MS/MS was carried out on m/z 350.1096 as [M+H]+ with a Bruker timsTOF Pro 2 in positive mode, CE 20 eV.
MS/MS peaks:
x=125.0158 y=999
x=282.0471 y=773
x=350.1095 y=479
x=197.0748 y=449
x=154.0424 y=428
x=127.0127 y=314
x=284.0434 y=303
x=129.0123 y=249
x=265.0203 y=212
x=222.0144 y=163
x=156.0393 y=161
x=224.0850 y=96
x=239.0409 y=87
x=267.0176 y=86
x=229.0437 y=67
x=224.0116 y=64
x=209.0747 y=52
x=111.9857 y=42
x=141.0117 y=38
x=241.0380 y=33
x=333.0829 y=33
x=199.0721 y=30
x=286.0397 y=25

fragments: 282.0471 C12H13ClN3OS+; 265.0203 C12H10ClN2OS+; 197.0748 C9H13N2OS+; 154.0424 C8H9ClN+; 125.0158 C7H6Cl+
diagnostic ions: 125.0158 = chlorobenzyl
formula: C17H20ClN3OS
groups: amide; primary amine; benzene ring; thiazole; aryl chloride
smiles: NCc1nc(C(=O)N(Cc2ccccc2Cl)C2CCCC2)cs1
